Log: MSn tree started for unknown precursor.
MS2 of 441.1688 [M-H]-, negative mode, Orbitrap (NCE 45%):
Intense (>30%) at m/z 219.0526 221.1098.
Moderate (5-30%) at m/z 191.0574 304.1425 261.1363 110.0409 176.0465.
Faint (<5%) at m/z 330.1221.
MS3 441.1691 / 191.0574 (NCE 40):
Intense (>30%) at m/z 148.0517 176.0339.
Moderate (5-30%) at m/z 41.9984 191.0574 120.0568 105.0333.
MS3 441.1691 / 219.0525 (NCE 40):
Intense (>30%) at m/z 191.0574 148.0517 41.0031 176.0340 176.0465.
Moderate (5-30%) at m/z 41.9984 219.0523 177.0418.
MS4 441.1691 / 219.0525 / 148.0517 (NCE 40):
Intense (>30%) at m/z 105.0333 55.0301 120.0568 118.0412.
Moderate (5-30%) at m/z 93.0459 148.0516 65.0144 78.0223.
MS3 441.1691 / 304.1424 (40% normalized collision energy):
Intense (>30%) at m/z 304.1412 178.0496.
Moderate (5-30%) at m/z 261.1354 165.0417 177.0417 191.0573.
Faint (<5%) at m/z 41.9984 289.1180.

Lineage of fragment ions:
C21H22FN6O4-, minus C13H15FN2O2 gives C8H7N4O2-
C21H22FN6O4-, minus C12H15FN2O gives C9H7N4O3-
Q: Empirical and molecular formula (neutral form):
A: C21H23FN6O4
Q: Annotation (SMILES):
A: Cn1c(=O)[nH]c(=O)c2[nH]c(CCC(=O)N3CCC(C(=O)Nc4cccc(F)c4)CC3)nc21
